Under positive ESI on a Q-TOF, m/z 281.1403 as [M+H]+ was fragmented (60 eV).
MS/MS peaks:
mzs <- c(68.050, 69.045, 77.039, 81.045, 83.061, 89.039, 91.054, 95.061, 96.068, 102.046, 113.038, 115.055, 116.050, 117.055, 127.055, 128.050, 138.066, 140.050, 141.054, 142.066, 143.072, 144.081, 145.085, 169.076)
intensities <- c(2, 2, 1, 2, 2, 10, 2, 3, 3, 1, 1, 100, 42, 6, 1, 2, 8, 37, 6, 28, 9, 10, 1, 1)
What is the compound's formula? C16H16N4O
Structural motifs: amide; benzene ring; pyridine; pyrazole
Identify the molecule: N-(1,5-dimethyl-1H-pyrazol-4-yl)-4-methylquinoline-2-carboxamide
Candidate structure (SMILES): Cc1cc(C(=O)Nc2cnn(C)c2C)nc2ccccc12
